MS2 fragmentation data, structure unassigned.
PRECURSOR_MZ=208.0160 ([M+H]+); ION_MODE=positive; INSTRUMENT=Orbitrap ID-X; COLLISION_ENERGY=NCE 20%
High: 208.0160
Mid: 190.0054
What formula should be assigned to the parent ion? C10H7ClNO2+. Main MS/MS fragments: 190.0054 C10H5ClNO+. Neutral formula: C10H6ClNO2. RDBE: 8. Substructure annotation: carboxylic acid; benzene ring; pyridine; aryl chloride. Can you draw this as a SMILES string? O=C(O)c1cc(Cl)cc2cccnc12.
